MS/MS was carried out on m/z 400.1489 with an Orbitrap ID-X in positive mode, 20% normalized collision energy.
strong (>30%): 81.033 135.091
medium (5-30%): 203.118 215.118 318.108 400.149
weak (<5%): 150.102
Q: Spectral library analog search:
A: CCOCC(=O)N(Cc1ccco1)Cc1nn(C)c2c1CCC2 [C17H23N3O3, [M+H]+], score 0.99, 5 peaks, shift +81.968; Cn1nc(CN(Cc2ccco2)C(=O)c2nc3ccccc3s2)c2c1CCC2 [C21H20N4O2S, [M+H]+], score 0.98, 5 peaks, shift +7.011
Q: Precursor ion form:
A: [M+H]+
Q: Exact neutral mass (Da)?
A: 399.1417
Q: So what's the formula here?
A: C21H22FN3O2S
Q: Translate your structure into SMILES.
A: Cn1nc(CN(Cc2ccco2)C(=O)CSc2ccc(F)cc2)c2c1CCC2
